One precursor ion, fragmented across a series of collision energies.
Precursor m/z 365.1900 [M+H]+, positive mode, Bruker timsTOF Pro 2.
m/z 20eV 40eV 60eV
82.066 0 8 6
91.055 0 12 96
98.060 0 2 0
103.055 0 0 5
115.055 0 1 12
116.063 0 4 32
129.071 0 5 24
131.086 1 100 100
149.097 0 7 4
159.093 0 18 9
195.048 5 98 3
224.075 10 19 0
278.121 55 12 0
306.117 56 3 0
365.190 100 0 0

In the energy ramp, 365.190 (C19H29N2O3S+) starts as the base peak and 131.086 (C10H11+) ends as it.
formula	C19H28N2O3S
smiles	CCCNC(=O)C1CCN(S(=O)(=O)c2ccc3c(c2)CCCC3)CC1
